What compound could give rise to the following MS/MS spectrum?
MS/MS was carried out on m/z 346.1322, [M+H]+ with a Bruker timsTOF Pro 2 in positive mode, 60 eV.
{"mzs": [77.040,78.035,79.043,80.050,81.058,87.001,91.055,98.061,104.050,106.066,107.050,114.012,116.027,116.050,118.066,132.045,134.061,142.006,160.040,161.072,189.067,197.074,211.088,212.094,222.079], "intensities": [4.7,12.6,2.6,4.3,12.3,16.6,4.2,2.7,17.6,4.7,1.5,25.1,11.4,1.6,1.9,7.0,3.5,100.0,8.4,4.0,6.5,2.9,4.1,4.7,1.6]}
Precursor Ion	C18H21ClN3O2+
Formula	C18H20ClN3O2
Rdbe	10
Smiles	Cc1c(NC(=O)c2cc(Cl)cn2C)cccc1C(=O)N1CCCC1
